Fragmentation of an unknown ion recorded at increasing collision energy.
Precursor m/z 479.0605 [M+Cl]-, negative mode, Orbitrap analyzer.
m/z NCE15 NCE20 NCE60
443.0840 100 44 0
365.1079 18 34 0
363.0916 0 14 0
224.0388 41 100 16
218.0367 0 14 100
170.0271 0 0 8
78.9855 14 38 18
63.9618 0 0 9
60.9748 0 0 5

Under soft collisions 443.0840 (C22H20ClN2O4S-) leads; under hard collisions 218.0367 (C12H9ClNO-) leads.
MS2 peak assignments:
443.0840 C22H20ClN2O4S-; 365.1079 C21H18ClN2O2-; 224.0388 C10H10NO3S-; 218.0367 C12H9ClNO-; 78.9855 CH3O2S-
MolecularFormula:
C22H21ClN2O4S
What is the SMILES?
CC(C(=O)Nc1cc(Cl)ccc1Oc1ccccc1)N(c1ccccc1)S(C)(=O)=O
Name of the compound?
N-(5-chloro-2-phenoxyphenyl)-2-[(methylsulfonyl)anilino]propanamide
